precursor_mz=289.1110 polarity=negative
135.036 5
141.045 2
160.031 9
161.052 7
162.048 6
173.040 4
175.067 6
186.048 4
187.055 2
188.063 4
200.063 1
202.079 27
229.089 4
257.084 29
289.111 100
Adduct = [M-H]-
Candidate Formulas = C15H19N2O2P (-0.5 ppm), C16H19ClN2O (-1.1 ppm), C14H15FN4O2 (+1.3 ppm); 32 CHNOPSFCl formulas within 10 ppm
Formula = C14H15FN4O2
Fragments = 257.084 C13H10FN4O-; 202.079 C11H9FN3-; 160.031 C8H3FN3-
Rdbe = 9
Smiles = COC(=O)N1CCC(Nc2ncnc3ccc(F)cc23)C1
Instrument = Bruker timsTOF Pro 2
Collision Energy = 20/40/60 eV combined
Ccs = 191.5
